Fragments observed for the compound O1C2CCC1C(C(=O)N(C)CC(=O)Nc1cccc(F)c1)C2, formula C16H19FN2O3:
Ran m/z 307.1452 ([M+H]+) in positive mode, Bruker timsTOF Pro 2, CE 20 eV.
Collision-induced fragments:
MID-SIZE PEAKS (5–30 %):
97.0647 122.0687 125.0612 165.0781 165.0820 166.0814 166.0844 197.0961 307.1404
BIG PEAKS (> 30 %):
129.1027 168.1015 196.0992
